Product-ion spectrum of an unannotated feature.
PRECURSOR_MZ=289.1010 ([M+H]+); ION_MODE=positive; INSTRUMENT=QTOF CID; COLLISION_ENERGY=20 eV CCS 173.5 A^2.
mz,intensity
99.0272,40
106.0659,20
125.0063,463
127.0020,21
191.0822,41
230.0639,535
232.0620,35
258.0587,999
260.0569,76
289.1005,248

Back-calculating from [M+H]+, 289.1010 - 1.0073 yields a neutral mass of 288.0937 Da.
44 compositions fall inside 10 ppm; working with C15H16N2O2S (+1.6 ppm; RDBE 9).
Observed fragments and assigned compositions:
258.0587 C14H12NO2S+, loss of methylamine (CH5N)
230.0639 C13H12NOS+, loss of C2H5NO
191.0822 C10H11N2O2+, loss of C5H6S
125.0063 C6H5OS+, loss of C9H12N2O
99.0272 C5H7S+, loss of C10H10N2O2
Fragment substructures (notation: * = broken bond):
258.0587 *C(=O)Cc1ccc(NC(=O)c2sccc2C)cc1
230.0639 *Cc1ccc(NC(=O)c2sccc2C)cc1
191.0822 *C(=O)Nc1ccc(CC(=O)NC)cc1
125.0063 *C(=O)c1sccc1C
Conclusion: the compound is CNC(=O)Cc1ccc(NC(=O)c2sccc2C)cc1, formula C15H16N2O2S.
